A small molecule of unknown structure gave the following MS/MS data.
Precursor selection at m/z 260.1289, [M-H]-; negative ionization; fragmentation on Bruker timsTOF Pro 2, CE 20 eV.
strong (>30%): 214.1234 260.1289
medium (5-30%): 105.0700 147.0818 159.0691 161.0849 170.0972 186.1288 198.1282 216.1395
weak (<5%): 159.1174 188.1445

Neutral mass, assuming [M-H]-: 260.1289 + 1.0073 = 261.1362 Da.
Candidate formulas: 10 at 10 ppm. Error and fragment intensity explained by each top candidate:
C15H19NO3 -1.2 ppm, 87%
C9H20N5O2P +2.7 ppm, 57%
C8H16FN7O2 +4.7 ppm, 28%
C13H18F3NO +8.1 ppm, 10%
C11H15N7O +9.1 ppm, 12%
Evidence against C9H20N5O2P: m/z 198.1282 is matched only by C14H16N- from C15H19NO3.
Fragments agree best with C15H19NO3, which has 7 rings plus double bonds and a -1.2 ppm error.
Diagnostic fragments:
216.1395 C14H18NO-, loss of carbon dioxide (CO2)
214.1234 C14H16NO-, loss of formic acid (or H2O + CO) (CH2O2)
198.1282 C14H16N-, loss of CH2O3
186.1288 C13H16N-, loss of C2H2O3
170.0972 C12H12N-, loss of C3H6O3
161.0849 C10H11NO-, loss of C5H7O2
159.0691 C10H9NO-, loss of C5H9O2
147.0818 C10H11O-, loss of C5H7NO2
105.0700 C8H9-, loss of C7H9NO3
Interpreted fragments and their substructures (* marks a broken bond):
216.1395 *CN(CC1CC1)C(=O)c1ccc(CC)cc1
214.1234 *CN(CC1CC1)C(=O)c1ccc(CC)cc1
105.0700 *c1ccc(CC)cc1
ID: C(C(=O)O)N(CC1CC1)C(=O)c1ccc(CC)cc1  FORMULA: C15H19NO3
